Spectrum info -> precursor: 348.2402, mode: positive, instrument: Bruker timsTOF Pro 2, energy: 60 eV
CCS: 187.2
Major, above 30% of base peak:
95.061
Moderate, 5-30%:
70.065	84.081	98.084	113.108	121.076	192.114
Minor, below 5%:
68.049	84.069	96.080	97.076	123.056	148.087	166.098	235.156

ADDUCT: [M+H]+
NEUTRAL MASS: 347.2321
PRECURSOR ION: C18H30N5O2+
FRAGMENTS: 192.114 C10H14N3O+, 121.076 C7H9N2+, 113.108 C6H13N2+, 98.084 C5H10N2+, 95.061 C5H7N2+, 84.081 C5H10N+, 70.065 C4H8N+
DIAGNOSTIC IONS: 84.081 = tetrahydropyridinium (piperidine type)
FORMULA: C18H29N5O2
RDBE: 7
GROUPS: amide, tertiary amine, piperidine, piperazine, pyrazole
SMILES: C1CN(C(C)C(=O)N2CCCCC2)CCN1C(=O)Cc1cnn(C)c1
